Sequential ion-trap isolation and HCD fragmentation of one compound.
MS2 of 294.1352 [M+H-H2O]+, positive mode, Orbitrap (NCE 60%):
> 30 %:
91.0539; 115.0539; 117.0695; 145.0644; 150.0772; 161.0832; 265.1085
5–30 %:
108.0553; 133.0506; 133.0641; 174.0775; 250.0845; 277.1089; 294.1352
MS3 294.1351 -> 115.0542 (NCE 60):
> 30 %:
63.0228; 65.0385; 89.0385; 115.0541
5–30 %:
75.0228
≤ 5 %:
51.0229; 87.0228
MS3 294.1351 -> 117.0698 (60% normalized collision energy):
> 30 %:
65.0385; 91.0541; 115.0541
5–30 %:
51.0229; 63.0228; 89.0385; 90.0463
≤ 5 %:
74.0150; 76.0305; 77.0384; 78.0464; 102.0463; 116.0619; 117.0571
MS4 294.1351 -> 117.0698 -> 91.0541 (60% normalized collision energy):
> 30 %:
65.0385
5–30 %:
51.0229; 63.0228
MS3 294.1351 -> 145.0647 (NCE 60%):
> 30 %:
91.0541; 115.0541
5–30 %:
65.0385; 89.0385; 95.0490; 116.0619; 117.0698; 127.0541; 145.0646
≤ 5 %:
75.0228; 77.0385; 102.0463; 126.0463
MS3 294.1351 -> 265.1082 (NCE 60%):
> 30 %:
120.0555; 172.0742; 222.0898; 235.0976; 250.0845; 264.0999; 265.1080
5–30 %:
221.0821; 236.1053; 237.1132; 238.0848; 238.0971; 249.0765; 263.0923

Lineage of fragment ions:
C16H16N5O+ -(C7H9N5O)-> C9H7+
C16H16N5O+ -(C7H7N5O)-> C9H9+ -(C2H2)-> C7H7+
C16H16N5O+ -(C6H7N5)-> C10H9O+
C16H16N5O+ -(CH3N)-> C15H13N4O+
Molecular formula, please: C16H17N5O2. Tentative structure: n1cn(C)c2ncnc(NCC(O)c3ccc4c(c3)CCO4)c12.
